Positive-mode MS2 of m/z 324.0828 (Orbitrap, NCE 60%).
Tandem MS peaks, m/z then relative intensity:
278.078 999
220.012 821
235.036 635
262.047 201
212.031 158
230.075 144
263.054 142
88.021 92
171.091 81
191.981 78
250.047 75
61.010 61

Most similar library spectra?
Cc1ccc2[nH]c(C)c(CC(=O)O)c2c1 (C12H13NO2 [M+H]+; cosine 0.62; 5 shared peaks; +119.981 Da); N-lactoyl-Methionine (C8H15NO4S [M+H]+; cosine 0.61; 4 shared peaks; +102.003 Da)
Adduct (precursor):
[M+H]+
Monoisotopic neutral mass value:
323.0762
Elemental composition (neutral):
C14H17N3O2S2
Hydrogen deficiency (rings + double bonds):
8
Proposed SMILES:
CN(CC(=O)O)c1nc(SC)nc2sc3c(c12)CCCC3
